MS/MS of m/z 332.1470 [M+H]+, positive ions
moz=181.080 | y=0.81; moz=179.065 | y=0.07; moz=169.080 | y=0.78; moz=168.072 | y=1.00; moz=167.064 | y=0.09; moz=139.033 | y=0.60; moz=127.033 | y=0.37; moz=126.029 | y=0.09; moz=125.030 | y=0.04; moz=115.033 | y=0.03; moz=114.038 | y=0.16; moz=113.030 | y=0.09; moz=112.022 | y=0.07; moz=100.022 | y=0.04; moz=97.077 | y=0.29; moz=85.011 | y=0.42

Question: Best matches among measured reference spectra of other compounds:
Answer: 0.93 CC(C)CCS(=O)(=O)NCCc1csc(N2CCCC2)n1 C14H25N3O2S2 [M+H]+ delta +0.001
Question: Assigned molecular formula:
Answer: C14H25N3O2S2
Question: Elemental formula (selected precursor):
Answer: C14H26N3O2S2+
Question: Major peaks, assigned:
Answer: 181.080 C9H13N2S+, 169.080 C8H13N2S+, 168.072 C8H12N2S+, 167.064 C8H11N2S+, 139.033 C6H7N2S+, 127.033 C5H7N2S+, 114.038 C5H8NS+, 113.030 C5H7NS+
Question: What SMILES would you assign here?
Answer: C1CCN(c2nc(CCNS(=O)(=O)CC(C)CC)cs2)C1
Question: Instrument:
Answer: Bruker timsTOF Pro 2
Question: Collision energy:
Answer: 60 eV
Question: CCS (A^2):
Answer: 175.5
